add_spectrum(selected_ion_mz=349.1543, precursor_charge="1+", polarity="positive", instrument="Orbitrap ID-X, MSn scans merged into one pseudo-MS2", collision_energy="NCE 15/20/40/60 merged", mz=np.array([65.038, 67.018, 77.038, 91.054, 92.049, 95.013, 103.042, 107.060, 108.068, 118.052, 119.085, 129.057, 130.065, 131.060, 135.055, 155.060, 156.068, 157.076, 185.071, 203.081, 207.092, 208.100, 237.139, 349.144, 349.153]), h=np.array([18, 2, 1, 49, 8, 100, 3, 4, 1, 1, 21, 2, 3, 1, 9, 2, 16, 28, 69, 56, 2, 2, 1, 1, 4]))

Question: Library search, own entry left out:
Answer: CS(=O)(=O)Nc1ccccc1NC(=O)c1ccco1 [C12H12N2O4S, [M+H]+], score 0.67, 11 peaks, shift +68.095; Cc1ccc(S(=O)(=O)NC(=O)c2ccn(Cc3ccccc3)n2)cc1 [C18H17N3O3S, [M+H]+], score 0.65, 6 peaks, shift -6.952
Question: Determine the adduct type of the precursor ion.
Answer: [M+H]+
Question: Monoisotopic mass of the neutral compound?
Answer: 348.1474
Question: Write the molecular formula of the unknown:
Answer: C21H20N2O3
Question: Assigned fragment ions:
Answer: 203.081 C11H11N2O2+; 185.071 C11H9N2O+; 157.076 C10H9N2+; 95.013 C5H3O2+; 91.054 C7H7+
Question: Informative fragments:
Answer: 91.054 = benzyl/tropylium
Question: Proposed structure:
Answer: CCC(C(=O)Nc1ccccc1NC(=O)c1ccco1)c1ccccc1
